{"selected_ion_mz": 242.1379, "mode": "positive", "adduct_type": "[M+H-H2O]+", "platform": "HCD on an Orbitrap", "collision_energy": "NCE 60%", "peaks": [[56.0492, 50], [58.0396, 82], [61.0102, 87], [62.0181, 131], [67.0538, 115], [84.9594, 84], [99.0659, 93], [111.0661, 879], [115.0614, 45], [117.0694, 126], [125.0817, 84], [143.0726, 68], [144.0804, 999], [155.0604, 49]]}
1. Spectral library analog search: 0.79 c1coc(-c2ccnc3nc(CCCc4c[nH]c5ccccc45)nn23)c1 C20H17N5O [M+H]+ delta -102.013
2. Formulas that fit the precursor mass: C13H22FNOS (+2.2 ppm), C12H21NO5 (-3.0 ppm), C8H17F4N5 (-3.2 ppm)
3. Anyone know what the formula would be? C12H21NO5
4. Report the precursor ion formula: C12H20NO4+
